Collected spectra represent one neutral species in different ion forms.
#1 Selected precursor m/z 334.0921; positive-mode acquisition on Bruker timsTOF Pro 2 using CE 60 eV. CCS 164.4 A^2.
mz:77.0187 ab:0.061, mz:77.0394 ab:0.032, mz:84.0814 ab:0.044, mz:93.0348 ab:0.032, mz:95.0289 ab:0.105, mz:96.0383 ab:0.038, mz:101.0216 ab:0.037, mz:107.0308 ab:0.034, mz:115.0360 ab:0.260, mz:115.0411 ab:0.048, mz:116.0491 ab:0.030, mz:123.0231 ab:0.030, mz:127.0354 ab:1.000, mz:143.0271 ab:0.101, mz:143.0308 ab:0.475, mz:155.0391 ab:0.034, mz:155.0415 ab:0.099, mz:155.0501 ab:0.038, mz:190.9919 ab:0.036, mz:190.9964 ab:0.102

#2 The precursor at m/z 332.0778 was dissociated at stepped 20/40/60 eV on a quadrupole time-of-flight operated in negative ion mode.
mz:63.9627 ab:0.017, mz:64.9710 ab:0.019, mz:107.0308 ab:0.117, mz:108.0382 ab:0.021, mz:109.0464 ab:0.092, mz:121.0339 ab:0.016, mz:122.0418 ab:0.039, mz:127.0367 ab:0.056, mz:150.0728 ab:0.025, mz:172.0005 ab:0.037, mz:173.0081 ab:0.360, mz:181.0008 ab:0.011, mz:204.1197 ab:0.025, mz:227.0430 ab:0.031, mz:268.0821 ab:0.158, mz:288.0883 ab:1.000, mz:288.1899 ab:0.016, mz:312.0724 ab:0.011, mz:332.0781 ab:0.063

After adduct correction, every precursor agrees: 333.0848 from 334.0921 as [M+H]+, 333.0851 from 332.0778 as [M-H]-.
Q: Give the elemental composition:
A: C14H17F2NO4S
Q: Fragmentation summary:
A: from the [M+H]+ precursor, 127.0354 C7H5F2+, 115.0360 C6H5F2+, 95.0289 C6H4F+, 84.0814 C5H10N+
Q: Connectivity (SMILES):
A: C1(CC(=O)O)CCCCN1S(=O)(=O)c1cc(C)c(F)cc1F
